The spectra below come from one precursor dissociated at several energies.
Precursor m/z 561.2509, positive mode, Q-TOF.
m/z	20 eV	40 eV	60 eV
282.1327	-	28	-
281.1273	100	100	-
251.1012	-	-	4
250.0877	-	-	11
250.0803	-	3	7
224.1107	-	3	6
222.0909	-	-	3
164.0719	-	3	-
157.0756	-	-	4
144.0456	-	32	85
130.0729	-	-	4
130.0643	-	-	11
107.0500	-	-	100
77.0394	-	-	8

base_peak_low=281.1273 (C17H17N2O2+); base_peak_high=107.0500 (C7H7O+)
ADDUCT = [2M+H]+
FRAGMENTS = 281.1273 C17H17N2O2+, 250.0877 C16H12NO2+, 144.0456 C9H6NO+, 130.0643 C9H8N+, 107.0500 C7H7O+
FORMULA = C17H16N2O2
SMILES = CN(Cc1cccc(O)c1)C(=O)c1cccc2[nH]ccc12
